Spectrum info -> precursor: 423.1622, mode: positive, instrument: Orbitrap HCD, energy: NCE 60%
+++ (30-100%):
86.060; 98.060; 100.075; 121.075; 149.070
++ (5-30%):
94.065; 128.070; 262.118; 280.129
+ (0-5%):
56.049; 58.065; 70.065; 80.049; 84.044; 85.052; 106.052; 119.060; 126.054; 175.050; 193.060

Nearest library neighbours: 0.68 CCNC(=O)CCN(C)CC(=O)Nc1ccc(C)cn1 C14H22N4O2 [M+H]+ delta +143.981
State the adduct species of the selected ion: [M+H]+
Provide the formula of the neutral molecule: C20H21F3N4O3
Which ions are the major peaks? 262.118 C13H16N3O3+, 149.070 C8H9N2O+, 121.075 C7H9N2+, 100.075 C5H10NO+, 98.060 C5H8NO+, 94.065 C6H8N+, 86.060 C4H8NO+, 80.049 C5H6N+
Assign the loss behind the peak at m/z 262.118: C7H6F3N
Q: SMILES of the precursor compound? O=C(Cn1nc(C(=O)N2CCOCC2)cc1C1CC1)Nc1cccc(C(F)(F)F)c1
